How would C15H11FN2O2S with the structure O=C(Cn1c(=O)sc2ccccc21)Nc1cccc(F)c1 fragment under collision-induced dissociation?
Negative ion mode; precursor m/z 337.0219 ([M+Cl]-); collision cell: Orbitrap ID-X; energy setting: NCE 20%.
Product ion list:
# abundant (over 30%)
301.044 [C15H10FN2O2S-]
# less abundant (5 to 30%)
164.017 [C8H6NOS-],136.022
